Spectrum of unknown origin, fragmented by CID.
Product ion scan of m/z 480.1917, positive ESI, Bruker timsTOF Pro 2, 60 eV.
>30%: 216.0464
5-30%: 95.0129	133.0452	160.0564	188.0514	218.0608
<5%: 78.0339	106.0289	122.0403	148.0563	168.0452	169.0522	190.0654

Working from [M+H]+: M = 480.1917 - 1.0073 = 479.1844 Da.
247 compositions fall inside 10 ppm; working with C24H25F4N3O3 (+2.5 ppm; RDBE 12).
With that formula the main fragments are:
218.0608 C12H9FNO2+, loss of C12H17F3N2O
160.0564 C7H8F2NO+, loss of C17H18F2N2O2
106.0289 C6H4NO+, loss of C18H22F4N2O2
Substructure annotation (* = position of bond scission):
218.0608 *C(=O)c1ccc(Oc2ccccc2F)nc1
106.0289 *C(=O)c1ccc(*)nc1
Answer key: 2,2,2-trifluoro-1-{1'-[6-(2-fluorophenoxy)pyridine-3-carbonyl]-[3,4'-bipiperidin]-1-yl}ethan-1-one (C24H25F4N3O3); SMILES O=C(c1ccc(Oc2ccccc2F)nc1)N1CCC(C2CCCN(C(=O)C(F)(F)F)C2)CC1
